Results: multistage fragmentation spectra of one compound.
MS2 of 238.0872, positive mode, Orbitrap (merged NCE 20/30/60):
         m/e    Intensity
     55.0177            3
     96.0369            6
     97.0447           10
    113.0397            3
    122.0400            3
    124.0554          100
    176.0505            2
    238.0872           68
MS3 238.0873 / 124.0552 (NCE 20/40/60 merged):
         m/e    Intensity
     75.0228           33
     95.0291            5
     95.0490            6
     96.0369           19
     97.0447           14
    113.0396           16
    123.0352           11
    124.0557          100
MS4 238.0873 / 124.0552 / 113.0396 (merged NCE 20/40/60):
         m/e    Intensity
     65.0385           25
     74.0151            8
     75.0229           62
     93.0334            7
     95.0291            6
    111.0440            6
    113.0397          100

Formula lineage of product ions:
C12H13FNO3+, minus C5H6O3 gives C7H7FN+
Identify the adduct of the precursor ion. [M+H]+. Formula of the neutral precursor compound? C12H12FNO3. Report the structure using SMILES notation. O=C(O)C1CCC(=O)N(c2cccc(F)c2)C1.
